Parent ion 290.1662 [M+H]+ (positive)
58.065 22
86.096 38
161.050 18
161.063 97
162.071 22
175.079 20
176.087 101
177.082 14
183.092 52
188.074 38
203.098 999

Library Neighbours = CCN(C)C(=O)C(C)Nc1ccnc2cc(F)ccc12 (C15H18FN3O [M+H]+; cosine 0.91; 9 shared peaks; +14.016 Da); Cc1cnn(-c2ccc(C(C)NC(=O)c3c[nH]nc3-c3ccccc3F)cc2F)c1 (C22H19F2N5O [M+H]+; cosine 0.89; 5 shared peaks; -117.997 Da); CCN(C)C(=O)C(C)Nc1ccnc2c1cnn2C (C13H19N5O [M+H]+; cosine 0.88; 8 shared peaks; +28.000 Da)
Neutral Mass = 289.1590
Formula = C16H20FN3O
Fragments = 203.098 C12H12FN2+, 183.092 C12H11N2+, 161.063 C10H8FN+
Rdbe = 8
Smiles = CCN(C)C(=O)C(C)Nc1cc(C)nc2ccc(F)cc12
Instrument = Orbitrap ID-X
Collision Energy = NCE 60%
